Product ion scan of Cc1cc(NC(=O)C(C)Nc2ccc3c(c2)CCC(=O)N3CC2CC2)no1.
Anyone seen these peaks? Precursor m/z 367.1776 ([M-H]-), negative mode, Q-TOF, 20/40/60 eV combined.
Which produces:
```text
m/z = 97.041 height = 21 ann = C4H5N2O-;
m/z = 240.078 height = 10 ann = C13H10N3O2-;
m/z = 254.130 height = 3 ann = C15H16N3O-;
m/z = 269.105 height = 3 ann = C14H13N4O2-;
m/z = 295.133 height = 29;
m/z = 311.152 height = 6 ann = C17H19N4O2-;
m/z = 325.168 height = 78 ann = C18H21N4O2-;
m/z = 367.178 height = 100 ann = C20H23N4O3-
```
